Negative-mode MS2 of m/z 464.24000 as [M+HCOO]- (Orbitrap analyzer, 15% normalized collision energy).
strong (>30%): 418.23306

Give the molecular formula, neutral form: C22H33N3O5. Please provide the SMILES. CCOC(=O)c1c(C)[nH]c(C(=O)N2CCC(CC(=O)NCC3CCCO3)CC2)c1C.
